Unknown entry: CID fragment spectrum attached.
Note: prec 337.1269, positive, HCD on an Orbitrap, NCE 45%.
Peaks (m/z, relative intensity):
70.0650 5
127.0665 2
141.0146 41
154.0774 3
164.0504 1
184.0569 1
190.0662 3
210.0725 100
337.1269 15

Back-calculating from [M+H]+, 337.1269 - 1.0073 yields a neutral mass of 336.1196 Da.
Neutral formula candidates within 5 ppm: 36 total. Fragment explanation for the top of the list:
C16H15F3N4O -0.5 ppm, 100%
C11H21N4O6P -0.7 ppm, 98%
C10H17FN6O6 +0.8 ppm, 98%
C18H19ClF2N2 -2.6 ppm, 100%
The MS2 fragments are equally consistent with C16H15F3N4O and with C18H19ClF2N2; C16H15F3N4O is the formula (-0.5 ppm, RDBE 10).
Diagnostic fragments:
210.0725 C11H10F2NO+, loss of C5H6FN3
154.0774 C7H9FN3+, loss of C9H7F2NO
141.0146 C7H3F2O+, loss of C9H13FN4
70.0650 C4H8N+, loss of C12H8F3N3O
Assigned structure Cc1ncnc(N2CCN(C(=O)c3c(F)cccc3F)CC2)c1F; molecular formula C16H15F3N4O.
